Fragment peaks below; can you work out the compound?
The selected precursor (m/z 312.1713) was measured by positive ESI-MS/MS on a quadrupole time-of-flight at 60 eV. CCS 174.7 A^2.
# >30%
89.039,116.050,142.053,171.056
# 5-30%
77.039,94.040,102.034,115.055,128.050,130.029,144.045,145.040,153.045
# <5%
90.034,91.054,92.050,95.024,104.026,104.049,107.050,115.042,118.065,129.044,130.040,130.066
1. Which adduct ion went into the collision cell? [M+H]+
2. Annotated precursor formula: C18H22N3O2+
3. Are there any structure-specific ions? 77.039 = phenyl
4. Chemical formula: C18H21N3O2
5. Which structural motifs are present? amide; benzene ring; morpholine; pyrazole
6. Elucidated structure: CC1CN(C(=O)c2ccnn2-c2ccccc2)CC2(CCC2)O1
